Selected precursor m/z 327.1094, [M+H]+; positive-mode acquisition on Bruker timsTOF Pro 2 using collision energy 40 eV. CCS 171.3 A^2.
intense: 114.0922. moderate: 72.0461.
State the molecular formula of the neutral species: C14H16F2N4OS. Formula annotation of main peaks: 114.0922 C6H12NO+; 72.0461 C3H6NO+. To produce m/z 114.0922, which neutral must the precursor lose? C8H5F2N3S. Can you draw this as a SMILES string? C(CSc1n[nH]c(-c2cc(F)cc(F)c2)n1)CC(=O)N(C)C.
